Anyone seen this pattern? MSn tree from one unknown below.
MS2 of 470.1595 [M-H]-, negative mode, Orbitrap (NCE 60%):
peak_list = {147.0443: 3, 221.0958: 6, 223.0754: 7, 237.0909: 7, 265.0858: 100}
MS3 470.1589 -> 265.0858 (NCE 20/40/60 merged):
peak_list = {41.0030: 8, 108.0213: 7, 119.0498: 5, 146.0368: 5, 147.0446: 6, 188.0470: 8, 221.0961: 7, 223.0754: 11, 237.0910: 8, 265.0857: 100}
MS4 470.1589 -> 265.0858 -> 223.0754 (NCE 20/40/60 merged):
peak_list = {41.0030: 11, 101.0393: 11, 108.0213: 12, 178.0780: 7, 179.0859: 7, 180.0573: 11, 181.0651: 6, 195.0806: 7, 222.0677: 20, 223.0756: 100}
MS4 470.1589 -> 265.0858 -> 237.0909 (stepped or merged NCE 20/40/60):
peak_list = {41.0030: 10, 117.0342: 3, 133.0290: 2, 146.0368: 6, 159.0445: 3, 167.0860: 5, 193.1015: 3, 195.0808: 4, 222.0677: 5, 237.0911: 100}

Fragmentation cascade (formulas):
C28H24NO6- -(C11H11NO3)-> C17H13O3- -(C2H2O)-> C15H11O2-
C28H24NO6- -(C11H11NO3)-> C17H13O3- -(CO)-> C16H13O2-
What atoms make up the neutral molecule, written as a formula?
C28H25NO6
Predicted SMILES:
Cc1c(Cc2ccccc2)c(=O)oc2cc(OCC(=O)NC(Cc3ccccc3)C(=O)O)ccc12
